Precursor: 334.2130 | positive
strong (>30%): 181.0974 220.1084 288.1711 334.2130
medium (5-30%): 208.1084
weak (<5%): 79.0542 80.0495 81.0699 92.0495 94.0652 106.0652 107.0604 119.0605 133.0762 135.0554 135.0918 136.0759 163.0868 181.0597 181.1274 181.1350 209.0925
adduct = [M+H]+
formula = C18H27N3O3
fragments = 288.1711 C16H22N3O2+; 220.1084 C11H14N3O2+; 208.1084 C10H14N3O2+
smiles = CCOC1(C)CCN(C(=O)c2cc(N3CCOCC3)ccn2)CC1
instrument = Orbitrap ID-X
collision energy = NCE 20/30/60 merged
